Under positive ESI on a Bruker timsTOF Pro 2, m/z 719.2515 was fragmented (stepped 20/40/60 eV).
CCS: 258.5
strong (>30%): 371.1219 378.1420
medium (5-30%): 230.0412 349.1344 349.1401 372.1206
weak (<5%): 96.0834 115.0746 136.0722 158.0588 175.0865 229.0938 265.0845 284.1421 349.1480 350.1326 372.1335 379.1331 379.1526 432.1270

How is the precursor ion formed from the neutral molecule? [2M+Na]+. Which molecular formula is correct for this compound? C17H20N2O6. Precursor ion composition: C34H40N4NaO12+. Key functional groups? carboxylic acid; amide; methoxy; nitrile; benzene ring. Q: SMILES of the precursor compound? COc1cc(C#N)ccc1OCC(=O)N(CC(=O)O)C1CCOCC1.
